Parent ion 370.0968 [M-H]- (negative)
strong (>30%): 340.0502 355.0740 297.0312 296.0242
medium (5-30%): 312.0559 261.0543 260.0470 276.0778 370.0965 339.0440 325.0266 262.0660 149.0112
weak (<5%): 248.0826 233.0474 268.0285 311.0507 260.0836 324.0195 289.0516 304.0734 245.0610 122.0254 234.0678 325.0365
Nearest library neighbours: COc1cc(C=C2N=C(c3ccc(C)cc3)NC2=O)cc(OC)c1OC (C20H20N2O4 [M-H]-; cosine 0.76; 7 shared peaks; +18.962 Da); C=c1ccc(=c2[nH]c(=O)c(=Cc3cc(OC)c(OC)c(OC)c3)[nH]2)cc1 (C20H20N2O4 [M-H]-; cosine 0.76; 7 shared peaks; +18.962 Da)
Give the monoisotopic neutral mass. 371.1037
Formula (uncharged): C19H18ClN3O3
Can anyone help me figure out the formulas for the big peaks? 355.0740 C18H14ClN3O3-, 340.0502 C17H11ClN3O3-, 339.0440 C17H10ClN3O3-, 312.0559 C16H11ClN3O2-
Losses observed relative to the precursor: CH3 (a methyl radical) to 355.0740
Give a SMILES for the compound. COc1ccc(NC(=O)c2cn(C)nc2-c2ccccc2Cl)cc1OC
MS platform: Bruker timsTOF Pro 2
Energy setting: 20/40/60 eV combined
Collision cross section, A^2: 194.4
